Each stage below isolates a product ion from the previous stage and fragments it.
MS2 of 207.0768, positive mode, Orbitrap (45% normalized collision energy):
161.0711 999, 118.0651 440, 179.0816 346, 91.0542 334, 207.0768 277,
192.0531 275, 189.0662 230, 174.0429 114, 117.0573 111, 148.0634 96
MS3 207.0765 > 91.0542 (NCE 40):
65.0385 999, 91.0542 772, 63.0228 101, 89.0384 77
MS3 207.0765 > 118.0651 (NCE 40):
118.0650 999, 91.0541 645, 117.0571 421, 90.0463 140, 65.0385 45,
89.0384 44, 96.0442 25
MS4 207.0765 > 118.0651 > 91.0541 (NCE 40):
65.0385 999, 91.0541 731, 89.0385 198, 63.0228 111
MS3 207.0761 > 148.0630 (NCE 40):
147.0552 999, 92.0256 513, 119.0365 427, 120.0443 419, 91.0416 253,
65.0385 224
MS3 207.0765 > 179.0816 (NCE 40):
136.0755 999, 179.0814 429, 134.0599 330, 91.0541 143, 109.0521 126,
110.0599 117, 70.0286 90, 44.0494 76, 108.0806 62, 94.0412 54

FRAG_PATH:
C10H11N2O3+ -(C2H3NO3)-> C8H8N+ -(CHN)-> C7H7+
C10H11N2O3+ -(C2H3O2)-> C8H8N2O+
C10H11N2O3+ -(CO)-> C9H11N2O2+
- What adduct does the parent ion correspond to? [M+H]+
- Chemical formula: C10H10N2O3
- Structure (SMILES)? O=C(O)c1cccc(N2CCNC2=O)c1
